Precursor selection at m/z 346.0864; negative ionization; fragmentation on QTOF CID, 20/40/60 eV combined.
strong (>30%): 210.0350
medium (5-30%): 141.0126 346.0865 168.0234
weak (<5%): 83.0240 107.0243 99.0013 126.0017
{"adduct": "[M-H]-", "formula": "C16H17N3O4S", "smiles": "COc1ccc2c(c1)OCCN(C(=O)c1csc(NC(C)=O)n1)C2"}
